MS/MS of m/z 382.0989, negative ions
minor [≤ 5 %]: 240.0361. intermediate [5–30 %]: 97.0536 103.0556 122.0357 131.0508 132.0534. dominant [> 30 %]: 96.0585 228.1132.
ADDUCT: [M+Cl]-
FORMULA: C17H21N3O3S
FRAGMENTS: 228.1132 C13H14N3O-, 131.0508 C9H7O-, 122.0357 C5H4N3O-, 103.0556 C8H7-
GROUPS: amide; sulfone; benzene ring; pyrazole
SMILES: Cc1cc(NC(=O)CCc2ccccc2)n(C2CCS(=O)(=O)C2)n1
INSTRUMENT: Bruker timsTOF Pro 2
COLLISION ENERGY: 40 eV
CCS: 191.7
